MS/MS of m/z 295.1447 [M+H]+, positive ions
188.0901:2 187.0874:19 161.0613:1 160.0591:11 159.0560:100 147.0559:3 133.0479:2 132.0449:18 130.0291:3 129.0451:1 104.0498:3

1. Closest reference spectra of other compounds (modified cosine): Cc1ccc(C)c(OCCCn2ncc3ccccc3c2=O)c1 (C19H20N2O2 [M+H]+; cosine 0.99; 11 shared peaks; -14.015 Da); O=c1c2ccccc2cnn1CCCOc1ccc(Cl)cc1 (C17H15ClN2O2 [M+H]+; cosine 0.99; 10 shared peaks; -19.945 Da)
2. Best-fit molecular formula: C18H18N2O2
3. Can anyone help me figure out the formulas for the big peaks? 187.0874 C11H11N2O+, 159.0560 C9H7N2O+
4. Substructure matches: benzene ring
5. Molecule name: 2-[3-(3-methylphenoxy)propyl]-1,2-dihydrophthalazin-1-one
6. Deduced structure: Cc1cccc(OCCCn2ncc3ccccc3c2=O)c1
7. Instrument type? Bruker timsTOF Pro 2
8. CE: 40 eV
9. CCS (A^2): 168.7
